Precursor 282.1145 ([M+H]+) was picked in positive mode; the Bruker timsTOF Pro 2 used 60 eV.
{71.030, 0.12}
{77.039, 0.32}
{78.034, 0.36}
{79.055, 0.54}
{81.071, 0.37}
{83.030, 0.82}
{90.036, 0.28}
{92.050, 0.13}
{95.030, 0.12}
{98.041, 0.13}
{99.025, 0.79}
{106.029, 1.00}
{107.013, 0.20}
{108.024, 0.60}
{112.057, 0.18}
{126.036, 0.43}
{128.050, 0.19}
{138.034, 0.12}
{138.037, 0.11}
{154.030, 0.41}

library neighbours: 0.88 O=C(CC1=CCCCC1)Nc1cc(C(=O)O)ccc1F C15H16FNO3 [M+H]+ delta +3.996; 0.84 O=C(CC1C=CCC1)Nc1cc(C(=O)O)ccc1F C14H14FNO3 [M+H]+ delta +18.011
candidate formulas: C14H16FNO4 (+3.2 ppm), C12H18F3NOS (+3.9 ppm), C7H13F2N7O3 (+8.6 ppm), C11H20FNO4S (-8.8 ppm), C9H19N3O5S (+9.5 ppm); 25 CHNOPSFCl formulas within 10 ppm
formula: C14H16FNO4
fragments: 154.030 C7H5FNO2+, 126.036 C6H5FNO+, 108.024 C6H3FN+, 106.029 C6H4NO+, 81.071 C6H9+
smiles: CC1CC(C)C(C(=O)Nc2cc(C(=O)O)ccc2F)O1
name: 3-(3,5-dimethyloxolane-2-amido)-4-fluorobenzoic acid
